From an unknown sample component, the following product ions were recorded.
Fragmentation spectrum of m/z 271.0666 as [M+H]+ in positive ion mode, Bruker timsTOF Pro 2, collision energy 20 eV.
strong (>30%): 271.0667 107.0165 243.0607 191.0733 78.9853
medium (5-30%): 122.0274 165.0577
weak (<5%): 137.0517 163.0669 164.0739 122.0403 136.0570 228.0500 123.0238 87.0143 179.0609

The [M+H]+ assignment implies a neutral mass of 271.0666 - 1.0073 = 270.0593 Da.
Elemental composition C10H11FN4O2S (+2.4 ppm, RDBE 7), picked from 33 formulas within 10 ppm.
Product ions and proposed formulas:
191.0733 C9H8FN4+, loss of CH4O2S
165.0577 C7H6FN4+, loss of C3H6O2S
107.0165 C3H7O2S+, loss of C7H5FN4
78.9853 CH3O2S+, loss of C9H9FN4
Likely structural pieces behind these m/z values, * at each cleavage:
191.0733 *CCn1nnc(-c2cccc(F)c2)n1
165.0577 *n1nnc(-c2cccc(F)c2)n1
107.0165 *CCS(C)(=O)=O
78.9853 *S(C)(=O)=O
In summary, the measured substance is CS(=O)(=O)CCn1nnc(-c2cccc(F)c2)n1, of composition C10H11FN4O2S.
